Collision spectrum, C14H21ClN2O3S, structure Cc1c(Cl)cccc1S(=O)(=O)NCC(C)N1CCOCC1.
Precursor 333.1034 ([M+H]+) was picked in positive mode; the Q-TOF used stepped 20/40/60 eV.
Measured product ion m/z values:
    333.104|100
    125.016|88
    128.108|40
    89.039|14
    114.092|10
    188.978|9
    99.000|6
    88.076|6
    246.035|5
    84.081|4
    153.022|2
    86.060|2
